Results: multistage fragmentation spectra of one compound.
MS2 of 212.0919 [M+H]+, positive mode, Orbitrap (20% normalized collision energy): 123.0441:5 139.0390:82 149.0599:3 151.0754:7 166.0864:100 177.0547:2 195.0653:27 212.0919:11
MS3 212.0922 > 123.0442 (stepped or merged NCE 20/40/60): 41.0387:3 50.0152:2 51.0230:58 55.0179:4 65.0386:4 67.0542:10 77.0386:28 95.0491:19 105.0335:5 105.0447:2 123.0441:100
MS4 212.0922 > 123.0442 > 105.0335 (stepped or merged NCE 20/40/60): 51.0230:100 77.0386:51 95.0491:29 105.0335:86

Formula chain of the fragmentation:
C10H14NO4+ -(C3H7NO2)-> C7H7O2+ -(H2O)-> C7H5O+
Q: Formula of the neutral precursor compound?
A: C10H13NO4
Q: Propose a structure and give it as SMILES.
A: CC(N)(Cc1ccc(O)c(O)c1)C(=O)O
Q: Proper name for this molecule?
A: methyldopa
